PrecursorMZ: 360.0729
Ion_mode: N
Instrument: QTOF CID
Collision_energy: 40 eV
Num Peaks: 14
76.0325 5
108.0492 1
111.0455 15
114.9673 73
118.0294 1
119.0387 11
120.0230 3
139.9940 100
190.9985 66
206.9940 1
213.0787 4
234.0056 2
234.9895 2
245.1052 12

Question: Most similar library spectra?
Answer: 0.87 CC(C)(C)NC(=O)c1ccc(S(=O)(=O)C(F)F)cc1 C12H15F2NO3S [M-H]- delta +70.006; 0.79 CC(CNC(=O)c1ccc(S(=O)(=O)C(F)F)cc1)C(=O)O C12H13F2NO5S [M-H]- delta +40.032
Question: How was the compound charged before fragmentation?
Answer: [M-H]-
Question: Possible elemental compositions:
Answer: C9H17ClFN5O7 (+0.3 ppm), C15H17F2NO5S (+1.7 ppm), C10H12F5N5O4 (-2.1 ppm), C16H10F3N5O2 (+4.2 ppm), C16H18F3NOS2 (+5.5 ppm); 111 CHNOPSFCl formulas within 10 ppm
Question: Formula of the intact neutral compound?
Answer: C15H17F2NO5S
Question: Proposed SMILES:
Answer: COC(=O)C1CCCC1NC(=O)c1ccc(S(=O)(=O)C(F)F)cc1
